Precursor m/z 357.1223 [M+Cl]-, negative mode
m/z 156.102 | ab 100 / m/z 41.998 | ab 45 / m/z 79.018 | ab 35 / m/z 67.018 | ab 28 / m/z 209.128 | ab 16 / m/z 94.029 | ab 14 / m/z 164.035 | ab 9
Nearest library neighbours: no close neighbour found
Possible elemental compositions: C16H22N2O5 (+0.1 ppm), C15H28FO2PS (-0.8 ppm), C9H22N8O3S (-2.0 ppm), C9H19F5N6O (-3.6 ppm), C9H19FN8O4 (+4.9 ppm); 19 CHNOPSFCl formulas within 5 ppm
Which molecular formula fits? C16H22N2O5
Write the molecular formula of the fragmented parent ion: C16H22ClN2O5-
Groups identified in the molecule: carboxylic acid; amide; piperidine; furan
Structure, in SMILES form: CC(NC(=O)c1ccco1)C(=O)N1CCCC(CCC(=O)O)C1
Instrument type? Orbitrap ID-X
CE: NCE 60%
